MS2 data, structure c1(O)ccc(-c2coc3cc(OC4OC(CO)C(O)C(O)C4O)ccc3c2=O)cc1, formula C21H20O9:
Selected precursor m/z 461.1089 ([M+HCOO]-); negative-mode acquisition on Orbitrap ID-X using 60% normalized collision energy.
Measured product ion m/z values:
big peaks (> 30 %): [252.042, 253.050]
mid-size peaks (5–30 %): [44.998, 223.039, 224.047, 251.034]
small peaks (≤ 5 %): [132.021, 195.044, 208.052]
